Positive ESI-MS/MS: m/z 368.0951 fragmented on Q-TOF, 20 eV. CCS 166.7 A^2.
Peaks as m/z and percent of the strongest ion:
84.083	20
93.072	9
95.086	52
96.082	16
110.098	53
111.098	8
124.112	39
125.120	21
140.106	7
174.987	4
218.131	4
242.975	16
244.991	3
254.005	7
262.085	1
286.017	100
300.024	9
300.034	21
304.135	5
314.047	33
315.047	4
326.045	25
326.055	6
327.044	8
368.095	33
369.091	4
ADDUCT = [M+H]+
NEUTRAL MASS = 367.0865
FORMULA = C15H17F4NO3S
GROUPS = sulfonamide, benzene ring, trifluoromethyl, aryl fluoride
SMILES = CN(C(C1CC1)C1CC1)S(=O)(=O)c1c(F)cccc1OC(F)(F)F
